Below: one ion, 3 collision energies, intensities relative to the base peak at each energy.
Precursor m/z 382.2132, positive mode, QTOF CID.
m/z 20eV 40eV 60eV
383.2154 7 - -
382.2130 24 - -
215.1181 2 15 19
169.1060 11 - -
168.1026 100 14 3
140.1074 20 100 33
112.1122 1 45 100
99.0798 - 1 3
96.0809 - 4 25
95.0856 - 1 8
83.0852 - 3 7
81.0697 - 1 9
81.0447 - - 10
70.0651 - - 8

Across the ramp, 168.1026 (C9H14NO2+) is the base peak at the low end and 112.1122 (C7H14N+) at the high end.
Which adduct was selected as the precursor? [M+H]+
Major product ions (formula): 215.1181 C13H15N2O+, 168.1026 C9H14NO2+, 140.1074 C8H14NO+, 112.1122 C7H14N+, 96.0809 C6H10N+, 81.0447 C4H5N2+
Neutral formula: C22H27N3O3
SMILES: Cc1cccc(Oc2ncccc2NC(=O)CN2CCCCCCC2=O)c1C
